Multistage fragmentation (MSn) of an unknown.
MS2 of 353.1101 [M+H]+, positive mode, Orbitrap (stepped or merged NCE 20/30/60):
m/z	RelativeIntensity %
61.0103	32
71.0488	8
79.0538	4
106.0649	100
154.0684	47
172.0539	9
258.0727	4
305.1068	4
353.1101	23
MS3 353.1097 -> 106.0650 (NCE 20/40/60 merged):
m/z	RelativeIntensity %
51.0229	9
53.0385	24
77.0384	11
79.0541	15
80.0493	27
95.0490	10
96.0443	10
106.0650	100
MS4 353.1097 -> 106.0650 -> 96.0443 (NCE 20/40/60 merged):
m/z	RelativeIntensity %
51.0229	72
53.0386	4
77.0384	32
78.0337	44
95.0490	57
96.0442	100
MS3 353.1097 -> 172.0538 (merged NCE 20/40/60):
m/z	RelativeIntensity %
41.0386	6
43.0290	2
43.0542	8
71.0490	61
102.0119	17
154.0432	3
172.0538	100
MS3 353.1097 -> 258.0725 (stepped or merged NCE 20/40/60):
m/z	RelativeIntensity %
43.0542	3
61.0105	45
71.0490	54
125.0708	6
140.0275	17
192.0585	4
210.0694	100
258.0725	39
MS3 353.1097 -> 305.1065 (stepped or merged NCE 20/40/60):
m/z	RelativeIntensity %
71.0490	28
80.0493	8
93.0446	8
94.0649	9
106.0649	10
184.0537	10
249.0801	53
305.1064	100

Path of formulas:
C15H21N4O2S2+ -(C8H13N3O2S2)-> C7H8N+
C15H21N4O2S2+ -(C9H11NOS)-> C6H10N3OS+
C15H21N4O2S2+ -(C5H5NO)-> C10H16N3OS2+
C15H21N4O2S2+ -(CH4S)-> C14H17N4O2S+
Formula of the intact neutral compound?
C15H20N4O2S2
Give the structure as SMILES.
CSCCC(C(=O)Nc1nnc(C2CCCO2)s1)n1cccc1
